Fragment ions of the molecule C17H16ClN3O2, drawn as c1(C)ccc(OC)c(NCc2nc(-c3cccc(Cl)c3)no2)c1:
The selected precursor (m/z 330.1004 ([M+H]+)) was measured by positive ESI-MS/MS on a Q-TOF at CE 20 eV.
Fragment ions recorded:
strong (>30%): 150.092
medium (5-30%): 155.038 137.084 135.069
weak (<5%): 148.077
